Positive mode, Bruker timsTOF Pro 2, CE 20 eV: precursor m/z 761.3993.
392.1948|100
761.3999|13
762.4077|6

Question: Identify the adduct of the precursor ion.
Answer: [2M+Na]+
Question: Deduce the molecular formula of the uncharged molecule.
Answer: C21H27N3O3
Question: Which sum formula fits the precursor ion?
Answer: C42H54N6NaO6+
